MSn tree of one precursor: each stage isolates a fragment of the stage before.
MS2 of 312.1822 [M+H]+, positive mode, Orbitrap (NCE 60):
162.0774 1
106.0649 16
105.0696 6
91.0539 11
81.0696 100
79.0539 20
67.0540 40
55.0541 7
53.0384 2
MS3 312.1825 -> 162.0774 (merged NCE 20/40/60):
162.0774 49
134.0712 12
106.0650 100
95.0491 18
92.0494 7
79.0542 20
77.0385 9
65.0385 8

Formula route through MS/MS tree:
C17H22N5O+ -(C10H14O)-> C7H8N5+
What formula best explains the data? C17H21N5O
Structure, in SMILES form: O=C(Nc1ccccc1-c1nn[nH]n1)C1CCC(C2CC2)CC1
